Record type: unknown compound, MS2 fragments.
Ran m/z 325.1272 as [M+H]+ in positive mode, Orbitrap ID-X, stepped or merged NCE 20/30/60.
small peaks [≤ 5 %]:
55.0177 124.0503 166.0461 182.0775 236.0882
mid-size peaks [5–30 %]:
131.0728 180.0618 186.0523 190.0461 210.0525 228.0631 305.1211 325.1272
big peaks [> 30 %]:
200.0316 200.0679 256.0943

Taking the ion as [M+H]+, the neutral mass is 325.1272 - 1.0073 = 324.1199 Da.
Elemental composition C15H15F3N4O (+0.4 ppm, RDBE 9), picked from 27 formulas within 5 ppm.
Peak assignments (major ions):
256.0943 C13H13F3NO+, loss of C2H3N3
228.0631 C11H9F3NO+, loss of C4H7N3
200.0679 C10H9F3N+, loss of C5H7N3O
200.0316 C9H5F3NO+, loss of C6H11N3
190.0461 C11H6F2N+, loss of C4H10FN3O
186.0523 C9H7F3N+, loss of C6H9N3O
180.0618 C10H8F2N+, loss of C5H8FN3O
Observed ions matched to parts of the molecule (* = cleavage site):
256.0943 *CCC(=O)N1CCCc2cc(C(F)(F)F)ccc21
228.0631 *C(=O)N1CCCc2cc(C(F)(F)F)ccc21
200.0679 *N1CCCc2cc(C(F)(F)F)ccc21
These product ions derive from FC(F)(F)c1ccc2c(c1)CCCN2C(=O)CCn1ccnn1, molecular formula C15H15F3N4O.
